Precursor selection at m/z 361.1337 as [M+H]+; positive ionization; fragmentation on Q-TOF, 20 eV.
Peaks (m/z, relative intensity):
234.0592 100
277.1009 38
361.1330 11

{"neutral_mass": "360.1256", "precursor_ion": "C17H21N4O3S+", "fragments": "277.1009 C14H17N2O2S+; 234.0592 C12H12NO2S+", "formula": "C17H20N4O3S", "rdbe": "10", "groups": "methoxy; tertiary amine; benzene ring; thiazole", "smiles": "COc1ccc(-c2nc(CN(C)Cc3noc(C)n3)cs2)cc1OC"}
